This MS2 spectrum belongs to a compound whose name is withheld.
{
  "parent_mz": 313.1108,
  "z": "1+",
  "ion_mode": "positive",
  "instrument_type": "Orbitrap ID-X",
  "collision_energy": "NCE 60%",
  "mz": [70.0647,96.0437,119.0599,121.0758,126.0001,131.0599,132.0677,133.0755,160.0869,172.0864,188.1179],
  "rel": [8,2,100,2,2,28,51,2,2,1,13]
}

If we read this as [M+H]+, the neutral should be 313.1108 - 1.0073 = 312.1035 Da.
At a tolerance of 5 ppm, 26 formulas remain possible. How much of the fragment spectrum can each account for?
C13H14F2N4O3 +0.4 ppm, 99%
C9H13FN10S +1.9 ppm, 98%
C16H16N4OS -3.1 ppm, 100%
C16H13FN4O2 +4.1 ppm, 99%
best_formula=C16H16N4OS ppm_error=-3.1 rdbe=11
Identify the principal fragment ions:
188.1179 C11H14N3+, loss of C5H3NOS
132.0677 C8H8N2+, loss of C8H9N2OS
131.0599 C8H7N2+, loss of C8H10N2OS
119.0599 C7H7N2+, loss of C9H10N2OS
70.0647 C4H8N+, loss of C12H9N3OS
Correct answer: n12ccccc1ncc2CN(C(=O)Nc1cccs1)C1CC1 with formula C16H16N4OS
